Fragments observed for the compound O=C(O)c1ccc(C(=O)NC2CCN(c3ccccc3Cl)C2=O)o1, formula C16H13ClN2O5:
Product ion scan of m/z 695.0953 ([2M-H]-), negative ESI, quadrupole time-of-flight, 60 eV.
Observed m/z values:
94.0302 6
120.0462 20
126.0110 11
136.0414 7
235.0278 63
303.0536 100
